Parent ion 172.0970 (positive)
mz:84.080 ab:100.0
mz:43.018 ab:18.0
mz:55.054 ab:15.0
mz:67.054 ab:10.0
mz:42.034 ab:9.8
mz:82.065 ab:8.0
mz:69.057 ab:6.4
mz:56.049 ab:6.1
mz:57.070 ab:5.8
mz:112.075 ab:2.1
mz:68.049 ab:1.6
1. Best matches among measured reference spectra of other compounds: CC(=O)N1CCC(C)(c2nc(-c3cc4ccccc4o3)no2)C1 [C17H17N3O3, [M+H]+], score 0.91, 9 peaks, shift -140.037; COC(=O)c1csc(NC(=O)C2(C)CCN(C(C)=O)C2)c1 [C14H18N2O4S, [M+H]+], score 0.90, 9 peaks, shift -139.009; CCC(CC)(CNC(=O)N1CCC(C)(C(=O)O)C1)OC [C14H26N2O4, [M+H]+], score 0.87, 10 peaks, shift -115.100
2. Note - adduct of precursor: [M+H]+
3. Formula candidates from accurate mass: C8H13NO3 (+1.1 ppm)
4. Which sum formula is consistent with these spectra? C8H13NO3
5. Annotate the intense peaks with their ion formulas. 84.080 C5H10N+, 67.054 C5H7+, 55.054 C4H7+, 43.018 C2H3O+, 42.034 C2H4N+
6. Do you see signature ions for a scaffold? 57.070 = butyl cation
7. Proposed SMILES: CC(=O)N1CCC(C)(C(=O)O)C1
8. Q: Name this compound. 1-acetyl-3-methylpyrrolidine-3-carboxylic acid
9. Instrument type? Orbitrap ID-X
10. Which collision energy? NCE 60
